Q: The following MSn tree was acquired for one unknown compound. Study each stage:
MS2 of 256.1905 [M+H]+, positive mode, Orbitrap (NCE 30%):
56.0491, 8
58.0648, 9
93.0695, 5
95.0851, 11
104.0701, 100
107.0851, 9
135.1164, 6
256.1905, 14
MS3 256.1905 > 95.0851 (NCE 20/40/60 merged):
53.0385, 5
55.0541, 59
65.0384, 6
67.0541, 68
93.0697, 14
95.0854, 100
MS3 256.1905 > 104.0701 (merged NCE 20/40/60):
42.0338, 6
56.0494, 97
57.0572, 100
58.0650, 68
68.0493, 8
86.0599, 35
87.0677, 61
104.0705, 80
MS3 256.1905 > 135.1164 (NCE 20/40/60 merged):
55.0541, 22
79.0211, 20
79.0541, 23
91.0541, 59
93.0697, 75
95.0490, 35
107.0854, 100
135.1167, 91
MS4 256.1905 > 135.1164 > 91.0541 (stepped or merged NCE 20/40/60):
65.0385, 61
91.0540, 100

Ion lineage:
C14H26NO3+ -(C7H15NO3)-> C7H11+
C14H26NO3+ -(C10H16O)-> C4H10NO2+
C14H26NO3+ -(C4H11NO3)-> C10H15+ -(C3H8)-> C7H7+
formula: C14H25NO3
smiles: C=C(C)C1CCC(C)(O)C([N+]2([O-])CCOCC2)C1
